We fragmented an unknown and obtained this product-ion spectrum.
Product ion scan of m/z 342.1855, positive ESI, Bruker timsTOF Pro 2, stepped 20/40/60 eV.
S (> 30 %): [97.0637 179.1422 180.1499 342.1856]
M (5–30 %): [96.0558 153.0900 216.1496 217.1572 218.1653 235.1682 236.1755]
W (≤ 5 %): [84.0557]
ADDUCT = [M+H]+
FORMULA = C16H27N3O3S
SMILES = CC(C)S(=O)(=O)C(C)C(=O)Nc1cc(CC2CCCCC2)n[nH]1
